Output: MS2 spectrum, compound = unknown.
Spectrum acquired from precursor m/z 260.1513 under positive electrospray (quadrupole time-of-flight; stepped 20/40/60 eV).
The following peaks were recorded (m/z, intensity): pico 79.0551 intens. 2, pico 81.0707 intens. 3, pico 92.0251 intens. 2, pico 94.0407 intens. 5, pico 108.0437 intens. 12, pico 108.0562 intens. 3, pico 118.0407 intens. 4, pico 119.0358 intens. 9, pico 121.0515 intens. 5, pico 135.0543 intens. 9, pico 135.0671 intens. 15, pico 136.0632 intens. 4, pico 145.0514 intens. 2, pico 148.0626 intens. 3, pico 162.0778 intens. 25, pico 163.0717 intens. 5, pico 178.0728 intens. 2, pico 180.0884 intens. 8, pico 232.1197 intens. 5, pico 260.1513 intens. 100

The [M+H]+ assignment implies a neutral mass of 260.1513 - 1.0073 = 259.1440 Da.
Neutral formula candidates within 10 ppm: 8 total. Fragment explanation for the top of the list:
C10H18FN5O2 -1.7 ppm, 16%
C13H17N5O +2.8 ppm, 80%
C11H22N3O2P -3.6 ppm, 8%
The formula C13H17N5O best accounts for the observed fragments, at +2.8 ppm and RDBE 8.
Annotated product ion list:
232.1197 C11H14N5O+, loss of ethylene (C2H4)
180.0884 C7H10N5O+, loss of C6H8
162.0778 C7H8N5+, loss of C6H10O
121.0515 C5H5N4+, loss of C8H13NO
119.0358 C5H3N4+, loss of C8H15NO
Cleaved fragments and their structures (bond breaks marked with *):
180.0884 *OCCN(*)c1ncnc2nc[nH]c12
121.0515 *c1ncnc2nc[nH]c12
119.0358 *c1ncnc2nc[nH]c12
Compound: 9-(7H-purin-6-yl)-6-oxa-9-azaspiro[3.6]decane. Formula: C13H17N5O. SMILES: c1nc(N2CCOCC3(CCC3)C2)c2[nH]cnc2n1.
